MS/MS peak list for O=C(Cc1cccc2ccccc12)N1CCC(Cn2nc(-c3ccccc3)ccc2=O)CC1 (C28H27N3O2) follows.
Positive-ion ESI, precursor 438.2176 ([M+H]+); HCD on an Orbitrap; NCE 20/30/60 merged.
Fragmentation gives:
{98.096 = 100 C6H12N+, 141.069 = 45 C11H9+, 173.071 = 3 C10H9N2O+, 270.160 = 54 C16H20N3O+, 438.217 = 81 C28H28N3O2+}
